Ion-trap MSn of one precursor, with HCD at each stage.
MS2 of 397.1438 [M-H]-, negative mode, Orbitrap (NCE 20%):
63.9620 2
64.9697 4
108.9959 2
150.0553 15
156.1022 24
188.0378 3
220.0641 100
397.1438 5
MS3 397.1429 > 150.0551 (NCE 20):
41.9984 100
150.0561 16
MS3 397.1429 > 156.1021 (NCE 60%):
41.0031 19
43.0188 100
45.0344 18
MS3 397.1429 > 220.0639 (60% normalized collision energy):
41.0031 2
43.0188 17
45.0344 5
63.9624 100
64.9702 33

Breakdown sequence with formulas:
C18H25N2O6S- -(C10H17NO4S)-> C8H8NO2-
C18H25N2O6S- -(C10H11NO4S)-> C8H14NO2-
C18H25N2O6S- -(C10H11NO2)-> C8H14NO4S-
- State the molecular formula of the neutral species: C18H26N2O6S
- Tentative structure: CCOC(=O)C1CCN(S(=O)(=O)CCNC(=O)c2ccc(OC)cc2)CC1
